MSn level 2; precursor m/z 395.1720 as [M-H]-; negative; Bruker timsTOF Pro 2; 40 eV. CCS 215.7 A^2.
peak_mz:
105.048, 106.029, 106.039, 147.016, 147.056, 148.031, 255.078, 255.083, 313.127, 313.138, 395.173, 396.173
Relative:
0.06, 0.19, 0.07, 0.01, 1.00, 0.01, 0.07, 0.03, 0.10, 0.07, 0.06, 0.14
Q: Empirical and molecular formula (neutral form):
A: C21H24N4O4
Q: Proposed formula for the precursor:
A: C21H23N4O4-
Q: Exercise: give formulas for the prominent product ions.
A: 147.056 C8H7N2O-, 106.039 C5H4N3-, 106.029 C6H4NO-
Q: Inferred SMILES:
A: C1(C)(CNC(=O)c2cc(-c3ccc(C)o3)n[nH]2)CCN(C(=O)c2ccc(C)o2)C1
